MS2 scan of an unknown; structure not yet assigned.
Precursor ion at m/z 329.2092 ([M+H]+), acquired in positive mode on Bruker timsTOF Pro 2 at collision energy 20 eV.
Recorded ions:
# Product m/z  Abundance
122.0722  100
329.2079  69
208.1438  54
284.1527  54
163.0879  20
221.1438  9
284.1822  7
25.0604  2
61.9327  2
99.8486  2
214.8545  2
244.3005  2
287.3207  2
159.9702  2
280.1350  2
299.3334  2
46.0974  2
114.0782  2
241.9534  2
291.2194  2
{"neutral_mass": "328.2012", "precursor_ion": "C17H25N6O+", "fragments": "284.1527 C15H18N5O+; 163.0879 C9H11N2O+; 122.0722 C6H8N3+", "neutral_losses": "C2H7N (dimethylamine or ethylamine) to 284.1527", "formula": "C17H24N6O", "groups": "lactam; aniline nitrogen; pyrazole; pyrimidine", "smiles": "c1cc(NCC2CCC(=O)N(CC)C2c2cnn(C)c2)nc(C)n1"}
